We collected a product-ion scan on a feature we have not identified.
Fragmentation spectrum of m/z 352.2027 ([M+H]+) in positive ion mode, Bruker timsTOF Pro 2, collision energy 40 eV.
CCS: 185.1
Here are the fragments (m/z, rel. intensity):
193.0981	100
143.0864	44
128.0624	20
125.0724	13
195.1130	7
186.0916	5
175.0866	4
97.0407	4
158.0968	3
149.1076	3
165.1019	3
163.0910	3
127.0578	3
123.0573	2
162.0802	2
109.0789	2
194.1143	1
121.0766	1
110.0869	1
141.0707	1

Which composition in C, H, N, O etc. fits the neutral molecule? C21H25N3O2
Candidate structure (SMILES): CCn1ccnc1C1OCCC1C(=O)N1Cc2ccccc2C2(CC2)C1
